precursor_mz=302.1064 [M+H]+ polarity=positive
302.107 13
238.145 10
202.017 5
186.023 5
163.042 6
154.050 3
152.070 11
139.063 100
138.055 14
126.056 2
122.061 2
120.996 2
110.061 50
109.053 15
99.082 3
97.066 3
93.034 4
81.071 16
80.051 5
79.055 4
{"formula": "C13H19NO5S", "smiles": "O(C)c1cc(O)cc(NS(=O)(=O)CC2CCCCO2)c1", "instrument": "Bruker timsTOF Pro 2", "collision_energy": "stepped 20/40/60 eV", "ccs": "169.0"}
